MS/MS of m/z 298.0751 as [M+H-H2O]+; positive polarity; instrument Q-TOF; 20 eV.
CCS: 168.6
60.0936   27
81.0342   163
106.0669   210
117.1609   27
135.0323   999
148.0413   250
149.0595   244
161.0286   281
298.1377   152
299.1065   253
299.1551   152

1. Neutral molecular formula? C13H17NO6S
2. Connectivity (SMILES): O=C(O)c1cccc(NS(=O)(=O)CC2CCCCO2)c1O
